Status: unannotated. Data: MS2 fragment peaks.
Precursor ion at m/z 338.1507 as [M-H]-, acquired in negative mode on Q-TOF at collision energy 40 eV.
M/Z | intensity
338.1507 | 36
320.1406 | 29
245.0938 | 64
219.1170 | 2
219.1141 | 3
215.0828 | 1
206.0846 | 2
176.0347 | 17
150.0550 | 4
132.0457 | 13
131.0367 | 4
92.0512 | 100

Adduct [M-H]- -> M = 338.1507 + 1.0073 = 339.1580 Da
Entry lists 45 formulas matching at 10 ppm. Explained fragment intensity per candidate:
C19H21N3O3 -0.9 ppm, 100%
C13H22N7O2P +2.1 ppm, 100%
C12H21N9OS -3.0 ppm, 100%
C12H18FN9O2 +3.6 ppm, 100%
C16H22FN3O4 -4.3 ppm, 100%
Candidate C19H21N3O3 preferred (-0.9 ppm, RDBE 11); candidates such as C13H22N7O2P achieve the same coverage only with more heteroatom kinds.
Annotated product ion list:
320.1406 C19H18N3O2-, loss of water (H2O)
245.0938 C13H13N2O3-, loss of C6H7N
132.0457 C8H6NO-, loss of C11H14N2O2
131.0367 C8H5NO-, loss of C11H15N2O2
92.0512 C6H6N-, loss of C13H14N2O3
Cleavage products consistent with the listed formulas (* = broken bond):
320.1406 *CCN(CC*)C(=O)c1ccc(C)c(NC(=O)c2cnccc2C)c1
245.0938 *C(=O)Nc1cc(C(=O)N2CCOCC2)ccc1C
92.0512 *c1cnccc1C
Compound: 4-methyl-N-[2-methyl-5-(morpholine-4-carbonyl)phenyl]pyridine-3-carboxamide. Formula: C19H21N3O3. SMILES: Cc1ccc(C(=O)N2CCOCC2)cc1NC(=O)c1cnccc1C.
